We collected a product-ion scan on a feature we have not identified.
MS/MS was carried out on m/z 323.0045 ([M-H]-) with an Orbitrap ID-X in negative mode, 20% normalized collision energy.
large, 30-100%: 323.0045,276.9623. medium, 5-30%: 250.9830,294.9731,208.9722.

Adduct [M-H]- -> M = 323.0045 + 1.0073 = 324.0118 Da
Allowing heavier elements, C13H13BrN2O3 fits at +2.5 ppm (RDBE 8).
With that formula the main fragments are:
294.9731 C11H8BrN2O3-, loss of ethylene (C2H4)
276.9623 C11H6BrN2O2-, loss of ethanol (C2H6O)
250.9830 C10H8BrN2O-, loss of C3H4O2
208.9722 C8H6BrN2-, loss of C5H6O3
Substructure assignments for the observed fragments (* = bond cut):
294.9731 *OC(=O)c1[nH]c2ccc(Br)cc2c1NC(C)=O
276.9623 *C(=O)c1[nH]c2ccc(Br)cc2c1NC(C)=O
250.9830 *c1[nH]c2ccc(Br)cc2c1NC(C)=O
208.9722 *Nc1c(*)[nH]c2ccc(Br)cc12
Formula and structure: C13H13BrN2O3; O=C(C)Nc1c(C(=O)OCC)[nH]c2ccc(Br)cc12
